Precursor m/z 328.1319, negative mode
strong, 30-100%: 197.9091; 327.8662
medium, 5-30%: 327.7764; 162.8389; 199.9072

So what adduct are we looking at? [M+Cl]-. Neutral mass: 293.1627. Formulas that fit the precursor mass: C14H25F2NOS (0.0 ppm), C16H23NO4 (-0.7 ppm), C11H24ClN5O2 (+2.2 ppm), C9H23N7O2S (-3.1 ppm), C17H24FNS (+3.9 ppm); 9 CHNOPSFCl formulas within 5 ppm. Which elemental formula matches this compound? C16H23NO4. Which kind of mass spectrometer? Orbitrap ID-X. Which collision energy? NCE 15%.
